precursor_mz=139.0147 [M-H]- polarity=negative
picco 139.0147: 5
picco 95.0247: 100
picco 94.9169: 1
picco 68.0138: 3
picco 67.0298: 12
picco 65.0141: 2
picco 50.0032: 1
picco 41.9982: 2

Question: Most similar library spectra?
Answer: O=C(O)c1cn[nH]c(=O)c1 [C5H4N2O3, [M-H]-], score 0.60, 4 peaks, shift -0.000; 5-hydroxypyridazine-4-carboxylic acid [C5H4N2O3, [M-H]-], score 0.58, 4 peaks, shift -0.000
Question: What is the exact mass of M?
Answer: 140.0222
Question: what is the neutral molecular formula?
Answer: C5H4N2O3
Question: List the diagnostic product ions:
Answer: 41.9982 = cyanate
Question: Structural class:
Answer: Organoheterocyclic compounds > Diazines > Pyrazines
Question: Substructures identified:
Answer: carboxylic acid
Question: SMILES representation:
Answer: O=C(O)c1c[nH]c(=O)cn1
Question: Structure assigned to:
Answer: 5-hydroxypyrazine-2-carboxylic acid
Question: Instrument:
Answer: Orbitrap ID-X
Question: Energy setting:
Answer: NCE 30
